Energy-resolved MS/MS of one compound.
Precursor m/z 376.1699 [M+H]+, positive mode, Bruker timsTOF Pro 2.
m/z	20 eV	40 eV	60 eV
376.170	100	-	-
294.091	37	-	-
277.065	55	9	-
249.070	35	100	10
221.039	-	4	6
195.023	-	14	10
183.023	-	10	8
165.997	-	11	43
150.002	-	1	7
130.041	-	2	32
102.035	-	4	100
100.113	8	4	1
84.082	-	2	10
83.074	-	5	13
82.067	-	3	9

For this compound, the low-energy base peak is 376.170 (C19H26N3O3S+) and the high-energy base peak is 102.035 (C7H4N+).
Q: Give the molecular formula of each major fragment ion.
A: 294.091 C13H16N3O3S+; 277.065 C13H13N2O3S+; 249.070 C12H13N2O2S+; 165.997 C7H4NO2S+; 102.035 C7H4N+; 84.082 C5H10N+; 83.074 C5H9N+
Q: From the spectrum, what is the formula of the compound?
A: C19H25N3O3S
Q: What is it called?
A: 1-(2-cyanobenzenesulfonyl)-N-cyclohexylpiperidine-3-carboxamide
Q: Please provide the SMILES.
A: N#Cc1ccccc1S(=O)(=O)N1CCCC(C(=O)NC2CCCCC2)C1
